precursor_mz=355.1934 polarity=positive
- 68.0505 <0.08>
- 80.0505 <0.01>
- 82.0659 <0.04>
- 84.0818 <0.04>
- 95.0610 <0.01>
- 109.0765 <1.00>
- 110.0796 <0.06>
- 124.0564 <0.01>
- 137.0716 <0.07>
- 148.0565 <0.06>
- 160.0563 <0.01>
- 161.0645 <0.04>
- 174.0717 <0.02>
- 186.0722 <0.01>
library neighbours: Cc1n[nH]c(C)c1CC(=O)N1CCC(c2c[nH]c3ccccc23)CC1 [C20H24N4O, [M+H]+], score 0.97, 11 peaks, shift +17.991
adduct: [M+H]+
formula: C20H23FN4O
fragments: 137.0716 C7H9N2O+; 109.0765 C6H9N2+; 68.0505 C4H6N+
diagnostic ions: 84.0818 = tetrahydropyridinium (piperidine type)
smiles: Cc1nn(C)cc1CC(=O)N1CCC(c2c[nH]c3ccc(F)cc23)CC1
instrument: Bruker timsTOF Pro 2
collision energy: 60 eV
ccs: 180.2
